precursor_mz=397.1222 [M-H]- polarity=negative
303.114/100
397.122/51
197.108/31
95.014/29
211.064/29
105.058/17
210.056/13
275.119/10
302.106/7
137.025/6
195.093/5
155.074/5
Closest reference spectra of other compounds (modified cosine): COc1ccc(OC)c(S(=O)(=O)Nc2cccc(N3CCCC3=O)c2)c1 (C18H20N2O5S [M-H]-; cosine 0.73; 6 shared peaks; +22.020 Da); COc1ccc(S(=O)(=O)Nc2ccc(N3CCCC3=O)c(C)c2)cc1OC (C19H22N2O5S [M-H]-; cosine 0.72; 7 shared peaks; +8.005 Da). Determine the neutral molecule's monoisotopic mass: 398.1300. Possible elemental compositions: C21H22N2O4S (-1.4 ppm), C14H19F5N6S (-4.3 ppm), C9H26Cl2FN8O2P (+4.4 ppm); 85 CHNOPSFCl formulas within 5 ppm. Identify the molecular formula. C21H22N2O4S. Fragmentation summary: 197.108 C13H13N2-, 195.093 C13H11N2-, 105.058 C7H7N-. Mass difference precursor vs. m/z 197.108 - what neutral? C8H8O4S. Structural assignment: COc1ccc(OC)c(S(=O)(=O)Nc2cccc(CCc3ccccn3)c2)c1. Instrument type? Orbitrap ID-X, MSn scans merged into one pseudo-MS2. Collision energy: stepped or merged NCE 20/40/45/60.
